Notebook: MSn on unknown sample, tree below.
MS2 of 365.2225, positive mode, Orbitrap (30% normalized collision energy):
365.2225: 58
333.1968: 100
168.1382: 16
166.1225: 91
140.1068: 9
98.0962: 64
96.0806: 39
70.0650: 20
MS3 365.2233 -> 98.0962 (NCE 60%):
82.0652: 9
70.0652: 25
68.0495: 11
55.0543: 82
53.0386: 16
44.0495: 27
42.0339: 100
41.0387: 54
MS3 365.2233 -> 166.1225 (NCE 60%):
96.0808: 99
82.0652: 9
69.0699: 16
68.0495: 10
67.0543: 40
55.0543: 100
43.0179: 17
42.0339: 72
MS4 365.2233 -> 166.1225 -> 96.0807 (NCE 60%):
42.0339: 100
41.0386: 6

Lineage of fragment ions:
C20H30FN2O3+ -(C14H18FNO3)-> C6H12N+
C20H30FN2O3+ -(C10H14FNO2)-> C10H16NO+ -(C4H6O)-> C6H10N+
ADDUCT	[M+H]+
FORMULA	C20H29FN2O3
SMILES	COC(C)(C(=O)NC1CCN(CC2CCOC2)CC1)c1ccccc1F
